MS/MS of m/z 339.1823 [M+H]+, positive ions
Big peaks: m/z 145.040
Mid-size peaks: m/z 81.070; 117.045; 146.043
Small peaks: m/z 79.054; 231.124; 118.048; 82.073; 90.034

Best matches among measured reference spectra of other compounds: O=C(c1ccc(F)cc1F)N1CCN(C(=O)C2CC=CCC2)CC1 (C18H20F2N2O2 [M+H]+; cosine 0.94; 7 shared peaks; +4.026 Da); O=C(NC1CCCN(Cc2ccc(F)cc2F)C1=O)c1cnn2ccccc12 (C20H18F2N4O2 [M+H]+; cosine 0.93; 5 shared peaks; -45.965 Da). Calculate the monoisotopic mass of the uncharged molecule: 338.1743. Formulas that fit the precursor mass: C19H22N4O2 (+2.2 ppm), C18H27ClN2O2 (-3.2 ppm), C16H32ClO3P (-8.1 ppm), C12H27N4O5P (+9.2 ppm); 38 CHNOPSFCl formulas within 10 ppm. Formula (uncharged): C19H22N4O2. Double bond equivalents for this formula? 11. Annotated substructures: amide; benzene ring; piperazine; imidazole. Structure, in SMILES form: O=C(c1ccc2[nH]cnc2c1)N1CCN(C(=O)C2CC=CCC2)CC1. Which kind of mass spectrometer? Bruker timsTOF Pro 2. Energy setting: 40 eV. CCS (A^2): 189.2.
